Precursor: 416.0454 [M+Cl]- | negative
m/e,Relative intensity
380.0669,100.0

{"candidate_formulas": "C17H14F3N3O2S (+0.3 ppm), C11H14ClF2N7O4 (-1.0 ppm), C22H17ClFNS (+1.5 ppm), C14H13ClFN7O3 (+2.0 ppm), C17H12ClN7O2 (+5.0 ppm); 79 CHNOPSFCl formulas within 5 ppm", "formula": "C17H14F3N3O2S", "fragments": "380.0669 C17H13F3N3O2S-", "class": "Azoles / Pyrazoles", "groups": "sulfonamide, benzene ring, pyrazole, trifluoromethyl", "name": "celecoxib", "smiles": "c1c(C(F)(F)F)nn(-c2ccc(S(N)(=O)=O)cc2)c1-c1ccc(C)cc1", "instrument": "Orbitrap ID-X", "collision_energy": "NCE 15%"}
